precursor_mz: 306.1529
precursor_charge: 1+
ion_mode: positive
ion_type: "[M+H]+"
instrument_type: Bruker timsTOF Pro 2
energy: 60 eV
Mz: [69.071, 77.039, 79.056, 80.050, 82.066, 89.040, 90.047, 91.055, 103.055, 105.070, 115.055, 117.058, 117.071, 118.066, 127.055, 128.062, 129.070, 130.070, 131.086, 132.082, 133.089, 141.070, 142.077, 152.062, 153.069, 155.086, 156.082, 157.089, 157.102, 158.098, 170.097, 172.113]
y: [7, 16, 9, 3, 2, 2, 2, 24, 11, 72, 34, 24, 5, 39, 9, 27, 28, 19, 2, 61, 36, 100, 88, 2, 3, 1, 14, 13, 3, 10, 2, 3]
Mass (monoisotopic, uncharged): 305.1449
Ion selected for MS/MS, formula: C17H24NO2S+
Fragmentation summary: 142.077 C11H10+, 141.070 C11H9+, 130.070 C6H12NS+, 129.070 C10H9+, 128.062 C10H8+, 115.055 C9H7+, 105.070 C8H9+, 91.055 C7H7+
What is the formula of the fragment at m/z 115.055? C9H7+
Mass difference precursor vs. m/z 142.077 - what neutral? C6H14NO2S
Do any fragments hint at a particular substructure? 77.039 = phenyl
Proposed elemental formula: C17H23NO2S
Calculate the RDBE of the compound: 7
Contained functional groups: sulfonamide; benzene ring; piperidine; pyrrolidine
Exam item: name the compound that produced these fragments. (1RS&,5SR&)-3-{[(1RS,2RS)-1,2-dimethylcyclopropyl]sulfonyl}-1-(4-methylphenyl)-3-azabicyclo[3.1.0]hexane
Any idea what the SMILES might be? Cc1ccc(C23CC2CN(S(=O)(=O)C2(C)CC2C)C3)cc1
